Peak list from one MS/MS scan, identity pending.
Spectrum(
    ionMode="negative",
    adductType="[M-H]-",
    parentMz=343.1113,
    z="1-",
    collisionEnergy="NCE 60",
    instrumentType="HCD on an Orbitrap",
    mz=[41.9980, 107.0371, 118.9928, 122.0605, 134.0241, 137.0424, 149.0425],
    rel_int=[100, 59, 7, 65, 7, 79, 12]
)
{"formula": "C18H20N2O3S", "smiles": "COc1cccc(NC(=O)CNC(=O)c2cc3c(s2)CCCC3)c1"}
